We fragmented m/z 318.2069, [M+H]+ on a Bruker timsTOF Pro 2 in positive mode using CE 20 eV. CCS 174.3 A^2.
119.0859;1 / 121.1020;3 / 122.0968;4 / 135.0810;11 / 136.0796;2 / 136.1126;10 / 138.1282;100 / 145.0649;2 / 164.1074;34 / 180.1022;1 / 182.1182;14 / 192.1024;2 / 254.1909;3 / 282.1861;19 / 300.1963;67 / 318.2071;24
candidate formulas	C19H27NO3 (+1.7 ppm), C12H24FN7O2 (+6.5 ppm), C16H31NO3S (-9.0 ppm); 13 CHNOPSFCl formulas within 10 ppm
formula	C19H27NO3
precursor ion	C19H28NO3+
fragments	300.1963 C19H26NO2+; 282.1861 C19H24NO+; 182.1182 C10H16NO2+; 164.1074 C10H14NO+; 138.1282 C9H16N+; 136.1126 C9H14N+; 135.0810 C9H11O+; 122.0968 C8H12N+
neutral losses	H2O (water) to 300.1963; H4O2 (two waters) to 282.1861
smiles	CC(O)(Cc1ccccc1)C(=O)N1CCC2(O)CCCCC2C1
